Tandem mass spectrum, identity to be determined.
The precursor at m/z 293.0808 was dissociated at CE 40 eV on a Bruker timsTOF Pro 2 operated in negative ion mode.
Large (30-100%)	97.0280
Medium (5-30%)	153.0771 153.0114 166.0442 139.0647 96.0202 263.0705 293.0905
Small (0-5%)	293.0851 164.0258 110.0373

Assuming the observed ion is [M-H]-, M is 293.0808 + 1.0073 = 294.0881 Da.
Of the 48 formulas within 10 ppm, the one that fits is C13H15ClN4O2 (-0.9 ppm, RDBE 8).
Candidate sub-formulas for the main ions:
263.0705 C12H12ClN4O-, loss of formaldehyde (CH2O)
166.0442 C9H9ClN-, loss of C4H5N3O2
153.0771 C6H9N4O-, loss of C7H5ClO
153.0114 C8H6ClO-, loss of C5H8N4O
96.0202 C3H2N3O-, loss of C10H12ClNO
Verdict: O=c1nc(CN2CCOC(c3ccc(Cl)cc3)C2)[nH][nH]1 (formula C13H15ClN4O2).
